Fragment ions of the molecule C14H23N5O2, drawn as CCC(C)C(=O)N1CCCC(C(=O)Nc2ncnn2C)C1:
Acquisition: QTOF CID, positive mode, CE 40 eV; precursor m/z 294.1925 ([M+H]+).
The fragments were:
W below 5%: 168.139 [C10H18NO+],193.109 [C9H13N4O+]
M 5-30%: 100.075 [C5H10NO+],111.067 [C4H7N4+],125.046 [C4H5N4O+],181.109 [C8H13N4O+],210.135 [C9H16N5O+]
S above 30% of base peak: 84.081 [C5H10N+],99.067 [C3H7N4+],112.076 [C6H10NO+]
CCS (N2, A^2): 164.5
